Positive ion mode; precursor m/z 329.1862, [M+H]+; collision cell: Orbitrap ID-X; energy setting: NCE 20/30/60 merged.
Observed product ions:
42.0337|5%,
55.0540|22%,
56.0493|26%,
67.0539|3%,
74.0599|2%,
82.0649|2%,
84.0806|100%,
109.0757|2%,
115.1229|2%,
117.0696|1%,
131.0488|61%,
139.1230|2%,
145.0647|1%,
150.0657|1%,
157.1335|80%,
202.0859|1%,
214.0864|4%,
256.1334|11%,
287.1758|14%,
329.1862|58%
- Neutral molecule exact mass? 328.1787
- Which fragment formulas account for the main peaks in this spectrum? 157.1335 C8H17N2O+, 131.0488 C9H7O+, 84.0806 C5H10N+
- Which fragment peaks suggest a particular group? 84.0806 = tetrahydropyridinium (piperidine type)
- MolecularFormula: C19H24N2O3
- What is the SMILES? CC(=O)N(C)C1CCN(C(=O)CCc2cc3ccccc3o2)CC1
